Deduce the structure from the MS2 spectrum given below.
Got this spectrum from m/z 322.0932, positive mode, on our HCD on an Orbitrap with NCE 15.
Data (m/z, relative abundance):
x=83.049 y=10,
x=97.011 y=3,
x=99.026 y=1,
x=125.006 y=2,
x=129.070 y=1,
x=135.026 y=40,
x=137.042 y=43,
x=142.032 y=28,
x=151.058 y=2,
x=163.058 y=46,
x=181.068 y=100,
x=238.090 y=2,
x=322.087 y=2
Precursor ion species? [M+H]+
Formula: C16H19NO2S2
Structure, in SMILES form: c1(C(=O)NC(c2cccs2)C2CCOCC2)cc(C)cs1
Best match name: 4-methyl-N-[(oxan-4-yl)(thiophen-2-yl)methyl]thiophene-2-carboxamide
